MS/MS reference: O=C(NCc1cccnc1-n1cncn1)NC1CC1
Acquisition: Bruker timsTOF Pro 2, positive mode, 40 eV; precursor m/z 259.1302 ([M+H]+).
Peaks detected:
HIGH: 159.067 [C8H7N4+] / 132.056 [C7H6N3+] | MID: 105.045 [C6H5N2+] / 104.050 | LOW: 78.034 [C5H4N+]
